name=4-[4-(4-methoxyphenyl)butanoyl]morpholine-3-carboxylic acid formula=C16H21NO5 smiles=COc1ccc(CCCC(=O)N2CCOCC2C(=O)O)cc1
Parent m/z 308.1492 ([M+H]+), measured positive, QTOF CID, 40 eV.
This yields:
121.065 100
144.058 36
135.081 35
177.092 34
159.081 28
86.060 24
132.066 12
149.097 11
91.054 6
105.070 6
127.055 4
147.082 2
